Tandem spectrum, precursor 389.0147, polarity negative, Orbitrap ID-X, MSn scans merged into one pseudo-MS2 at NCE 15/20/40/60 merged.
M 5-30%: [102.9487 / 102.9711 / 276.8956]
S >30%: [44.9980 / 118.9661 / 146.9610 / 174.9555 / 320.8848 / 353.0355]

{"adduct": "[M+Cl]-", "neutral_mass": "354.0441", "precursor_ion": "C15H15Cl2N2O4S-", "formula": "C15H15ClN2O4S", "class": "Benzene and substituted derivatives / Anilides", "groups": "amide, phenol, sulfonamide, benzene ring, aryl chloride", "smiles": "Cc1cccc(C)c1NC(=O)c1cc(S(N)(=O)=O)c(Cl)cc1O", "name": "Xipamide"}
